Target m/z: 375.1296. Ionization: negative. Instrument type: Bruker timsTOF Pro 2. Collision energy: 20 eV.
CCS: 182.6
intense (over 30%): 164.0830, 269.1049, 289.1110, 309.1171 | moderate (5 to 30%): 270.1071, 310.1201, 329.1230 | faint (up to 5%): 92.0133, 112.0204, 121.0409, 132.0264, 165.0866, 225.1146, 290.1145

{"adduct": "[M+HCOO]-", "formula": "C14H17F3N4O2", "rdbe": "7", "groups": "amide, aniline nitrogen, pyridine, pyrrolidine, trifluoromethyl", "smiles": "c1cc(N(C)C)ncc1C(=O)N1CC(C(N)=O)C(C(F)(F)F)C1"}
